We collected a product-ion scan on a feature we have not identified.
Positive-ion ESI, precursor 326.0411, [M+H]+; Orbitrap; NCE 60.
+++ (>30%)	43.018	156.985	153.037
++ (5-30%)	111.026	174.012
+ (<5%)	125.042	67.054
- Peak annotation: 174.012 C7H6ClFNO+, 156.985 C7H3ClFO+, 153.037 C8H9OS+, 111.026 C6H7S+, 43.018 C2H3O+
- Elemental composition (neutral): C15H13ClFNO2S
- Functional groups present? amide, ketone, benzene ring, thiophene, aryl fluoride, aryl chloride
- Structure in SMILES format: CC(=O)c1ccc(CCNC(=O)c2c(F)cccc2Cl)s1
